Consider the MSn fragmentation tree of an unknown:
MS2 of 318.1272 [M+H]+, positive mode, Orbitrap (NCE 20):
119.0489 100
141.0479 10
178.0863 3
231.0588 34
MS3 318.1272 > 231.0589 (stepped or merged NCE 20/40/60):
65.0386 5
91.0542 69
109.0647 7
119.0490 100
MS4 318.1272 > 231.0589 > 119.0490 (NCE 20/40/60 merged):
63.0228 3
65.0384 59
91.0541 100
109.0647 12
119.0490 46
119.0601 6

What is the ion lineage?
C16H20N3O2S+ -(C4H9NO)-> C12H11N2OS+ -(C4H4N2S)-> C8H7O+
Formula: C16H19N3O2S
Smiles: N(C(=O)c1cccc(C)c1)c1ncc(CN2CCOCC2)s1
Name: 3-methyl-N-[5-(4-morpholinylmethyl)-1,3-thiazol-2-yl]benzamide
